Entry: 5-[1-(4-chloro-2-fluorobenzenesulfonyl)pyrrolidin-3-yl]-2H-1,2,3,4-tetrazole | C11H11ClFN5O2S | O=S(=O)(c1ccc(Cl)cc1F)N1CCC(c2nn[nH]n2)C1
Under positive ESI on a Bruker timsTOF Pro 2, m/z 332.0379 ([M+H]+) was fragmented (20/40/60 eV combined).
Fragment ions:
strong [above 30% of base peak]:
128.9904 144.9855 192.9522 332.0381
medium [5-30%]:
108.9843 116.9908 156.9967 202.0395 262.0101 289.0203
weak [below 5%]:
68.0501 74.0161 83.0482 93.0140 94.0220 110.0712
